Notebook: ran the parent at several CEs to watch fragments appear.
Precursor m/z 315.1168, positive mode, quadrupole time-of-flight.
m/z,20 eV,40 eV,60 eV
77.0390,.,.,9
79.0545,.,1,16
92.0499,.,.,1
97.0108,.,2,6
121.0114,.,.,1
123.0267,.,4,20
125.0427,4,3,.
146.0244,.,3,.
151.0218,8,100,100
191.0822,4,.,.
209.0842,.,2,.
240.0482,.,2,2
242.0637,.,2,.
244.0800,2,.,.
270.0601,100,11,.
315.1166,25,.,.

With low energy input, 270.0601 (C15H12NO2S+) is the prominent product ion; with high energy input, 151.0218 (C8H7OS+) is.
- Which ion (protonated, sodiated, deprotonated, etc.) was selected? [M+H]+
- Label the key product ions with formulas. 270.0601 C15H12NO2S+, 151.0218 C8H7OS+, 123.0267 C7H7S+, 79.0545 C6H7+
- Molecular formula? C17H18N2O2S
- Annotation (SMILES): CCNC(=O)c1cccc(NC(=O)c2cc3c(s2)CCC3)c1
